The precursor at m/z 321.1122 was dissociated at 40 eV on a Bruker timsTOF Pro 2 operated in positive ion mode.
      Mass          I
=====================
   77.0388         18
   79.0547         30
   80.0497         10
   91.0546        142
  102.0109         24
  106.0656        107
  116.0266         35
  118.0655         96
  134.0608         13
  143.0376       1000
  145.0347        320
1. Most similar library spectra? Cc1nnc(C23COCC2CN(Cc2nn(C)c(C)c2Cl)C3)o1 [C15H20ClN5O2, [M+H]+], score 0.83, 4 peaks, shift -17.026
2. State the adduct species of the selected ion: [M+H]+
3. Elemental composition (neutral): C15H17ClN4O2
4. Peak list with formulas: 143.0376 C6H8ClN2+; 118.0655 C8H8N+; 106.0656 C7H8N+; 91.0546 C7H7+
5. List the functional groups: amide; benzene ring; pyrazole; aryl chloride
6. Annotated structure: Cc1nn(CC(=O)NC(C(N)=O)c2ccccc2)c(C)c1Cl
7. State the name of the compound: 2-[2-(4-chloro-3,5-dimethyl-1H-pyrazol-1-yl)acetamido]-2-phenylacetamide
